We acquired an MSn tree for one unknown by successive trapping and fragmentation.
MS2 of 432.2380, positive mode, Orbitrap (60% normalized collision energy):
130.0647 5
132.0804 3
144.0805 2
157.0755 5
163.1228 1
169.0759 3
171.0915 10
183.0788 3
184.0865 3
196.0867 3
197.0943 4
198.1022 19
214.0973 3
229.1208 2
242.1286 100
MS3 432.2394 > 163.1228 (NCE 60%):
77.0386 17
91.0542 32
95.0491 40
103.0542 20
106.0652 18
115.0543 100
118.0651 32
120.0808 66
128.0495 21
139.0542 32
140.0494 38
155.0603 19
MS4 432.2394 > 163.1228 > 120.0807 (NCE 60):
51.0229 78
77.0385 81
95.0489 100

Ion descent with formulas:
C25H30N5O2+ -(C15H15N3O2)-> C10H15N2+ -(C2H5N)-> C8H10N+
Q: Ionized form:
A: [M+H]+
Q: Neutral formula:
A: C25H29N5O2
Q: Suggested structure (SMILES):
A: O=C(Cn1cc(-c2ccccc2)c(N2CCOCC2)n1)N1CCN(c2ccccc2)CC1
